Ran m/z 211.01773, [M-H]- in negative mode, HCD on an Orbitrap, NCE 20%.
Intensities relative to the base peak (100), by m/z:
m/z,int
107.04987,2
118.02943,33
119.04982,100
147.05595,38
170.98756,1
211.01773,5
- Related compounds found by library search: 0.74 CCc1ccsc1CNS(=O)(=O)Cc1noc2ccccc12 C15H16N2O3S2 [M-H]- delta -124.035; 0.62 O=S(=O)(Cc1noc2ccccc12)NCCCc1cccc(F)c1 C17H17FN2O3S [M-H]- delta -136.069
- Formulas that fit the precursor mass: C5H6F2N2O5 (+2.5 ppm), C8H8N2O3S (-2.6 ppm), C10H9ClO3 (+4.6 ppm); 9 CHNOPSFCl formulas within 5 ppm
- Formula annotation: C8H8N2O3S
- Which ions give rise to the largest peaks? 118.02943 C7H4NO-
- Which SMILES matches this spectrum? NS(=O)(=O)Cc1noc2ccccc12
- Assigned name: zonisamide
